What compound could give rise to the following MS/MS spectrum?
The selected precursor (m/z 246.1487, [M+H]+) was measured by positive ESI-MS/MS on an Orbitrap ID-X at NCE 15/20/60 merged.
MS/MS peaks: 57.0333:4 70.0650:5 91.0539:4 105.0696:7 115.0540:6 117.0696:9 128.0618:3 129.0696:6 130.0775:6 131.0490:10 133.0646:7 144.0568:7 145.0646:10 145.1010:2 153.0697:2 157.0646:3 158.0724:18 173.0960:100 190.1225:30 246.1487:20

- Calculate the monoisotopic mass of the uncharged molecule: 245.1416
- Give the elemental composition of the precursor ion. C15H20NO2+
- Interpreted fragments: 190.1225 C12H16NO+; 173.0960 C12H13O+; 158.0724 C11H10O+; 145.0646 C10H9O+; 131.0490 C9H7O+
- Fragment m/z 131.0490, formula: C9H7O+
- Which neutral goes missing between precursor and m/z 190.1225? C3H4O
- Which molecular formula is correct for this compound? C15H19NO2
- Total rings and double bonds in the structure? 7
- Which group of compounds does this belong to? Organoheterocyclic compounds / Coumarans
- Substructures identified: amide; benzene ring
- In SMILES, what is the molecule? C1(CNC(=O)CC)CC1c1cccc2c1CCO2
- Identify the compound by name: Tasimelteon
